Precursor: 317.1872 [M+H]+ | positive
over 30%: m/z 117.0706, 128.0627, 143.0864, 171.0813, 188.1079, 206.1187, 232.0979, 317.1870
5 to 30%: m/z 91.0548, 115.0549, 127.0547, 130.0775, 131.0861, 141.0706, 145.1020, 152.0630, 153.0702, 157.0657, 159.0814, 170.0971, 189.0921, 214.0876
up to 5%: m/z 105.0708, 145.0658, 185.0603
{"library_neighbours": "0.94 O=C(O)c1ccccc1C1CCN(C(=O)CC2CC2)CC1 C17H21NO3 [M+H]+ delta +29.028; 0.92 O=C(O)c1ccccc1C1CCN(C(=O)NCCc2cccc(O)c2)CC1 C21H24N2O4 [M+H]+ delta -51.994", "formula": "C18H24N2O3", "precursor_ion": "C18H25N2O3+", "smiles": "CC1CC1CNC(=O)N1CCC(c2ccccc2C(=O)O)CC1", "instrument": "Bruker timsTOF Pro 2", "collision_energy": "stepped 20/40/60 eV", "ccs": "180.8"}
